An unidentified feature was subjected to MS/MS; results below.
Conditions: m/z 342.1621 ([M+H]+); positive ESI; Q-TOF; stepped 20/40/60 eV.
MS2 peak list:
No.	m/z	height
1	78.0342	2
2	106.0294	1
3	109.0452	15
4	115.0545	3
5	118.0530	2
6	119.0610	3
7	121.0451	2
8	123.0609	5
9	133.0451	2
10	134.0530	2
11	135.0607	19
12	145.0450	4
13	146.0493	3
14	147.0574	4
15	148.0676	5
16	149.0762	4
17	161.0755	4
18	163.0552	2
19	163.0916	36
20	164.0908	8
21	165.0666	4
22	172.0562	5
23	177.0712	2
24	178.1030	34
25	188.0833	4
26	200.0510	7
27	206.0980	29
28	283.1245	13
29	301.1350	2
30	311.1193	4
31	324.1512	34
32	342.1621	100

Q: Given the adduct [M+H]+, what is the neutral mass? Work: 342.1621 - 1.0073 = 341.1548 Da.
Candidates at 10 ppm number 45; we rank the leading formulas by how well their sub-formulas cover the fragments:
C19H20FN3O2 +2.5 ppm, 91%
C10H22F2N7O2P +2.2 ppm, 81%
C16H21F2N3O3 -0.8 ppm, 80%
C9H18F3N9O2 +3.7 ppm, 80%
C14H21ClFN7 +5.1 ppm, 74%
The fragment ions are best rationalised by C19H20FN3O2 (delta +2.5 ppm, RDBE 11).
Reading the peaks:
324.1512 C19H19FN3O+, loss of water (H2O)
283.1245 C17H16FN2O+, loss of C2H5NO
206.0980 C12H13FNO+, loss of C7H8N2O
178.1030 C11H13FN+, loss of C8H8N2O2
172.0562 C11H7FN+, loss of C8H14N2O2
163.0916 C11H12F+, loss of C8H9N3O2
135.0607 C9H8F+, loss of C10H13N3O2
123.0609 C8H8F+, loss of C11H13N3O2
109.0452 C7H6F+, loss of C12H15N3O2; fluorobenzyl
Explained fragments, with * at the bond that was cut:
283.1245 *c1ccc(C(=O)N2CCC(C)C2c2cccc(F)c2)cn1
206.0980 *C(=O)N1CCC(C)C1c1cccc(F)c1
178.1030 *N1CCC(C)C1c1cccc(F)c1
163.0916 *CCC(C)C(*)c1cccc(F)c1
The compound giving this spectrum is 5-[2-(3-fluorophenyl)-3-methylpyrrolidine-1-carbonyl]-N-methylpyridine-2-carboxamide, C19H20FN3O2, SMILES CNC(=O)c1ccc(C(=O)N2CCC(C)C2c2cccc(F)c2)cn1.
